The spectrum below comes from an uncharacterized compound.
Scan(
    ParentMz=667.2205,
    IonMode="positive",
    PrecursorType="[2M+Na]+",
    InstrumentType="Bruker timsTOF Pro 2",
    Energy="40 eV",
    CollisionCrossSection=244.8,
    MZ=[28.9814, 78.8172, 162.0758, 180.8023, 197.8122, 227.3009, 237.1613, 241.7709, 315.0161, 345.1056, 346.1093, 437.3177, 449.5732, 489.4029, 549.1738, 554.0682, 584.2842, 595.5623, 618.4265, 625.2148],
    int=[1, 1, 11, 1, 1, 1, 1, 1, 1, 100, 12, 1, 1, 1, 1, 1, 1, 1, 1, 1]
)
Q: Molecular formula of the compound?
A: C19H18N2OS
Q: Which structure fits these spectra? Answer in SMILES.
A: Cc1nscc1C(=O)NC(C)c1ccc(-c2ccccc2)cc1
